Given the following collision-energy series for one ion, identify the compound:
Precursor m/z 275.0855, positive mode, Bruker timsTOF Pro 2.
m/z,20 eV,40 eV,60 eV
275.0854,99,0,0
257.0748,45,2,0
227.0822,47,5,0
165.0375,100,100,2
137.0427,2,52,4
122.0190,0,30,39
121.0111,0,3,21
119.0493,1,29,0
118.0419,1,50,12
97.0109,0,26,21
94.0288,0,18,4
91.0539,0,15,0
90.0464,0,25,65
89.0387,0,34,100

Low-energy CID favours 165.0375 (C9H9OS+), whereas high-energy CID favours 89.0387 (C7H5+).
Adduct: [M+H]+
Fragments: 257.0748 C14H13N2OS+; 227.0822 C13H11N2O2+; 165.0375 C9H9OS+; 137.0427 C8H9S+; 122.0190 C7H6S+; 121.0111 C7H5S+; 119.0493 C8H7O+; 118.0419 C8H6O+
Formula: C14H14N2O2S
Smiles: CSCc1cccc(C(=O)Nc2ncccc2O)c1
